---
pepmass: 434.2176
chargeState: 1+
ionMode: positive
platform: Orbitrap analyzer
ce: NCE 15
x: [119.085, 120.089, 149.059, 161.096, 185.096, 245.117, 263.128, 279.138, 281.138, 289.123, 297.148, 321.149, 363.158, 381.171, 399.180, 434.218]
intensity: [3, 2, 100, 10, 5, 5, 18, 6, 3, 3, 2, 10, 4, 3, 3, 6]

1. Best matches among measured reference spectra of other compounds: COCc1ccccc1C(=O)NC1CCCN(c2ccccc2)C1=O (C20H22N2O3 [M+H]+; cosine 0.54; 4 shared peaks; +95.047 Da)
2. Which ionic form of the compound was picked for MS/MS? [M+NH4]+
3. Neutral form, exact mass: 416.1835
4. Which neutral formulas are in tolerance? C23H28O7 (+0.7 ppm), C23H32Cl2F2 (-2.7 ppm), C16H26ClFN8O2 (-3.3 ppm); 70 CHNOPSFCl formulas within 5 ppm
5. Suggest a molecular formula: C23H28O7
6. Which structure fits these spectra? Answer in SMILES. CCc1ccc(C2OC(CO)C(O)C(O)C2O)cc1Cc1ccc2c(c1)OCCO2
7. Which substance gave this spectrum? Licogliflozin
